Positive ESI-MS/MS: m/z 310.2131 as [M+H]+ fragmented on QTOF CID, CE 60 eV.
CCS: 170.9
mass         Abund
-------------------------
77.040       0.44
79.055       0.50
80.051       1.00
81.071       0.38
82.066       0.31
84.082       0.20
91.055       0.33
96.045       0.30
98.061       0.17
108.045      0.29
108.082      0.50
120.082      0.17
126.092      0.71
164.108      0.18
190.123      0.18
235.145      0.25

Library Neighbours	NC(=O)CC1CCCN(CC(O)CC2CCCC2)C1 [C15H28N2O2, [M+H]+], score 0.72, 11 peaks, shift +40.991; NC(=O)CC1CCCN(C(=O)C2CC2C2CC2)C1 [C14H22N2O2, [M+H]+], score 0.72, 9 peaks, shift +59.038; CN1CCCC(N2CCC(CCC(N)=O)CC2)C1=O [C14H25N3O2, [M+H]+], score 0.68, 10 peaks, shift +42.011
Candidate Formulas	C9H27N9OS (-0.3 ppm), C16H27N3O3 (+1.9 ppm), C14H32NO4P (-3.5 ppm), C15H32ClNO3 (-4.0 ppm), C14H26F3N3O (+9.8 ppm); 15 CHNOPSFCl formulas within 10 ppm
Formula	C16H27N3O3
Groups	amide; alcohol; secondary amine; morpholine
Smiles	C1NCC1(O)C1(C(=O)N2CC(C)(C)OC3(CNC3)C2)CCC1
